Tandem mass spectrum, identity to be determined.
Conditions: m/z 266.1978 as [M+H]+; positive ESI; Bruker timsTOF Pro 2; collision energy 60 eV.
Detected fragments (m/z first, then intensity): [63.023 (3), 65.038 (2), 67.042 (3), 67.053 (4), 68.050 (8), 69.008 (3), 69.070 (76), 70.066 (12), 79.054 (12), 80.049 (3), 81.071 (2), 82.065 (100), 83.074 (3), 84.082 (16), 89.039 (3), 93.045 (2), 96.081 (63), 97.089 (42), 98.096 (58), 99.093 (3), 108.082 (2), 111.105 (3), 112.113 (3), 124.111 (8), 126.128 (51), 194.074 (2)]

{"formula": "C13H23N5O", "smiles": "CCN1CCC(N(C)C(=O)Nc2cn[nH]c2)C(C)C1"}
